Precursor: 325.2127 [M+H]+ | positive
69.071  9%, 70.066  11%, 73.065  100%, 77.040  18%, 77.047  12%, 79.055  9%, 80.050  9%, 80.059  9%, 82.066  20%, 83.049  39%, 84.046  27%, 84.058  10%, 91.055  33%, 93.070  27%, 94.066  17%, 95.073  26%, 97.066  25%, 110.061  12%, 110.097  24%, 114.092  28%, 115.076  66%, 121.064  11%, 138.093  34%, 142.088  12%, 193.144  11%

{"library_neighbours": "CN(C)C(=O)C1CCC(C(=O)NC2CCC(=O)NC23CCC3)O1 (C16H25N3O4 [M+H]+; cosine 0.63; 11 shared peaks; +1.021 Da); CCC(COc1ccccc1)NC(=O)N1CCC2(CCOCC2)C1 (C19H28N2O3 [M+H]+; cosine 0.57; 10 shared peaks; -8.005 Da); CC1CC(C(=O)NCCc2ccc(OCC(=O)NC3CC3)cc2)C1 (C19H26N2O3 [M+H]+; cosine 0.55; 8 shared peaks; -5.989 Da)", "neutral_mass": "324.2049", "candidate_formulas": "C17H34ClFS (+0.1 ppm), C17H28N2O4 (+1.6 ppm), C12H29ClN6O2 (+4.2 ppm), C10H25FN8O3 (+6.3 ppm); 23 CHNOPSFCl formulas within 10 ppm", "formula": "C17H28N2O4", "smiles": "CCOC(=O)CC(C)(C)CC(=O)NC1CCC(=O)NC1C1CC1", "name": "ethyl 4-[(2-cyclopropyl-6-oxopiperidin-3-yl)carbamoyl]-3,3-dimethylbutanoate", "instrument": "Bruker timsTOF Pro 2", "collision_energy": "60 eV", "ccs": "182.4"}
